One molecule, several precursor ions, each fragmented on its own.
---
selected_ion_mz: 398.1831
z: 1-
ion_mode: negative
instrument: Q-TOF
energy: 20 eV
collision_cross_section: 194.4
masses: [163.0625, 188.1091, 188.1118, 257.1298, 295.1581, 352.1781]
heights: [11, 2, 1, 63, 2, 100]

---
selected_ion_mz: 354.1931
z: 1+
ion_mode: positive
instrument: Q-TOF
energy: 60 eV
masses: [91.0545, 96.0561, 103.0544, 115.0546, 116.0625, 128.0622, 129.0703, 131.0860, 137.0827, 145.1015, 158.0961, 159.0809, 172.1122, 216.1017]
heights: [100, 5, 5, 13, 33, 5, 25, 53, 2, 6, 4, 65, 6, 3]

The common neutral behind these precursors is 353.1849 from 398.1831 as [M+HCOO]-; 353.1858 from 354.1931 as [M+H]+.
Which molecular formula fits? C19H23N5O2. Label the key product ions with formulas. from the [M+H]+ precursor, 159.0809 C11H11O+, 131.0860 C10H11+, 129.0703 C10H9+, 116.0625 C9H8+, 91.0545 C7H7+. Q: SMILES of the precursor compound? CNC(=O)C1Cn2c(C)nnc2CN1C(=O)c1ccc2c(c1)CCCC2.
